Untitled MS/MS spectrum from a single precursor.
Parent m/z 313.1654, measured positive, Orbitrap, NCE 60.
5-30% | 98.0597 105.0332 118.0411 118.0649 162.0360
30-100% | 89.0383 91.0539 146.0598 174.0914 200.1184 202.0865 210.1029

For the [M+H]+ case the neutral comes to 313.1654 - 1.0073 = 312.1581 Da.
17 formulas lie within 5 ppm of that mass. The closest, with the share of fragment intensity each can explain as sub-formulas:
C17H20N4O2 -1.6 ppm, 89%
C8H22FN8O2P -2.0 ppm, 61%
C10H17FN10O +3.3 ppm, 59%
With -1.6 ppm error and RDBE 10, C17H20N4O2 fits the fragments better than the alternatives.
Breaking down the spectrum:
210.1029 C13H12N3+, loss of C4H9NO2
202.0865 C12H12NO2+, loss of C5H9N3
200.1184 C12H14N3+, loss of C5H7NO2
174.0914 C11H12NO+, loss of C6H9N3O
146.0598 C9H8NO+, loss of C8H13N3O
105.0332 C7H5O+, loss of C10H16N4O; benzoyl
98.0597 C5H8NO+, loss of C12H13N3O
91.0539 C7H7+, loss of C10H14N4O2; benzyl/tropylium
89.0383 C7H5+, loss of C10H16N4O2
This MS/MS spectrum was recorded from Cc1[nH]nc(NC(=O)c2ccc(CN3CCCC3=O)cc2)c1C, which has the formula C17H20N4O2.
